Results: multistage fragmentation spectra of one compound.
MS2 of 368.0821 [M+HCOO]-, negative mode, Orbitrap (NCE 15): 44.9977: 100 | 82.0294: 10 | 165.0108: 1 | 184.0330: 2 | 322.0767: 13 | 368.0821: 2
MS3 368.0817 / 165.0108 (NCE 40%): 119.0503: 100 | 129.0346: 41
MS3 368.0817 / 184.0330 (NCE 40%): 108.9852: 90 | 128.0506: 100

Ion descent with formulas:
C16H16ClFN3O4-, minus C7H8N2O4 gives C9H8ClFN-
Q: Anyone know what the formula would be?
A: C15H15ClFN3O2
Q: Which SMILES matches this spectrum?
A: Cc1cc(CNC(=O)NC2CC2c2ccc(Cl)c(F)c2)no1
